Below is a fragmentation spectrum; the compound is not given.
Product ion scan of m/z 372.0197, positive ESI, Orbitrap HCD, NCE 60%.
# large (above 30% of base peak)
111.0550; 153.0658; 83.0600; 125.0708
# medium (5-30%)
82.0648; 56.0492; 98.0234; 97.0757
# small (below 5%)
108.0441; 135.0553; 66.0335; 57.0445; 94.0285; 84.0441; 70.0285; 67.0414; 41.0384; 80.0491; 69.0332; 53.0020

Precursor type [M+H]+; M(neutral) = 372.0197 - 1.0073 = 371.0124 Da.
Allowing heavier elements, C13H14IN3O2 fits at -1.8 ppm (RDBE 8).
Going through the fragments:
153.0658 C7H9N2O2+, loss of C6H6IN
125.0708 C6H9N2O+, loss of C7H6INO
111.0550 C5H7N2O+, loss of C8H8INO
98.0234 C4H4NO2+, loss of C9H11IN2
83.0600 C4H7N2+, loss of C9H8INO2
82.0648 C5H8N+, loss of C8H7IN2O2
56.0492 C3H6N+, loss of C10H9IN2O2
Structural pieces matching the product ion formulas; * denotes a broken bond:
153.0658 *C(=O)CC1CC(C)=NNC1=O
125.0708 *CC1CC(C)=NNC1=O
111.0550 *C1CC(C)=NNC1=O
56.0492 *CC(C)=N*
What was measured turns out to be CC1=NNC(=O)C(CC(=O)Nc2ccc(I)cc2)C1, i.e. C13H14IN3O2.
